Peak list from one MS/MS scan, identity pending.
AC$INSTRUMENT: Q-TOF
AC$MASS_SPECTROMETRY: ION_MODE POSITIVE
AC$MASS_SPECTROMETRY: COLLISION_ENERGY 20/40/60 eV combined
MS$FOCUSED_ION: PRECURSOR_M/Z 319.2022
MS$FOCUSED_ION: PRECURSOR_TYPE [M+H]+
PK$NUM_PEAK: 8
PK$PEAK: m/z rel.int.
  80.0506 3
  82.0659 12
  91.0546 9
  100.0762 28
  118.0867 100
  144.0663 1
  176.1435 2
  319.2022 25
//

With [M+H]+ as the ion type, we get M = 319.2022 - 1.0073 = 318.1949.
Searched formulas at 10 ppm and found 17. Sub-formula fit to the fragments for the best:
C18H26N2O3 +1.8 ppm, 100%
C12H27N6O2P +5.1 ppm, 100%
C11H23FN8O2 +6.7 ppm, 100%
Rather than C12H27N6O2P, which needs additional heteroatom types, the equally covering C18H26N2O3 is selected (+1.8 ppm, RDBE 7).
Identify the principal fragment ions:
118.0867 C5H12NO2+, loss of C13H15NO
100.0762 C5H10NO+, loss of C13H17NO2
91.0546 C7H7+, loss of C11H20N2O3; benzyl/tropylium
82.0659 C5H8N+, loss of C13H19NO3
Result: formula C18H26N2O3, SMILES O=C(NC1CCCC(c2ccccc2)C1)N1CC(O)CC1CO
